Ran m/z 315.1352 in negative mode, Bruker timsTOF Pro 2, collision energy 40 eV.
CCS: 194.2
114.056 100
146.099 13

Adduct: [M-H]-
Neutral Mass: 316.1423
Candidate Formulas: C17H20N2O4 (+0.5 ppm), C7H22Cl2N10 (+5.9 ppm), C10H25N2O7P (+8.0 ppm); 47 CHNOPSFCl formulas within 10 ppm
Formula: C17H20N2O4
Smiles: Cc1ccc(N2CCC(C(=O)N3CCC(C(=O)O)C3)C2=O)cc1
